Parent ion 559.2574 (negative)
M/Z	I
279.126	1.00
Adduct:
[2M-H]-
What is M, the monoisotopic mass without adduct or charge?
280.1324
What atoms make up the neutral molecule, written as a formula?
C16H16N4O
MS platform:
Bruker timsTOF Pro 2
Collision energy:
20 eV
Collision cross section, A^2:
227.2
